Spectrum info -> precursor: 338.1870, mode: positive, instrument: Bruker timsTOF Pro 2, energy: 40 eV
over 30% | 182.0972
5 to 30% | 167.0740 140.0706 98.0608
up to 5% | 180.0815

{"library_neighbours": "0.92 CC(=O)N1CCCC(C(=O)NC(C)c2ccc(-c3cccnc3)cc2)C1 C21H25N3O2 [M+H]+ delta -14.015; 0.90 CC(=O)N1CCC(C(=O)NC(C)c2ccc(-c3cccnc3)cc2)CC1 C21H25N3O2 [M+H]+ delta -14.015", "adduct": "[M+H]+", "formula": "C20H23N3O2", "fragments": "182.0972 C13H12N+; 180.0815 C13H10N+; 167.0740 C12H9N+; 140.0706 C7H10NO2+; 98.0608 C5H8NO+", "smiles": "CC(NC(=O)CCN1CCCC1=O)c1ccc(-c2cccnc2)cc1"}
